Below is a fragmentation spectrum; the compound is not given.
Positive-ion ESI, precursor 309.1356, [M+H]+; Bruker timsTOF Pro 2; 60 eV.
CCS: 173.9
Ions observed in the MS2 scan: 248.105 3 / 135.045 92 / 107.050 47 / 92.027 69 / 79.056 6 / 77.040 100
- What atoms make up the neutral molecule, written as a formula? C17H16N4O2
- Which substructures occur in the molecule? amide; methoxy; benzene ring
- Resolved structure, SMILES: COc1ccc(C(=O)Nc2ccccc2-c2nncn2C)cc1
